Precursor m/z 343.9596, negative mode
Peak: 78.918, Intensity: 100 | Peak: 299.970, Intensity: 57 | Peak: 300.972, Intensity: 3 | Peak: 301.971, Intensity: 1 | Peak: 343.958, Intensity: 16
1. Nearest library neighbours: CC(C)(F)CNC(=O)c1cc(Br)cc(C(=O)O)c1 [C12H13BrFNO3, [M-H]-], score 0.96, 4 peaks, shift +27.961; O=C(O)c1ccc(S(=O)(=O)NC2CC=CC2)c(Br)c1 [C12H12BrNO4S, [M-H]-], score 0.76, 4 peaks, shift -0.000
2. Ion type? [M-H]-
3. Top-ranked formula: C12H12BrNO4S
4. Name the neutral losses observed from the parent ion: CO2 (carbon dioxide) to 299.970
5. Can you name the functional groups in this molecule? carboxylic acid; sulfonamide; benzene ring; aryl bromide
6. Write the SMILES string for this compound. O=C(O)c1cc(Br)cc(S(=O)(=O)NC2C=CCC2)c1
7. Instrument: Bruker timsTOF Pro 2
8. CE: 20/40/60 eV combined
9. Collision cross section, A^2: 171.6
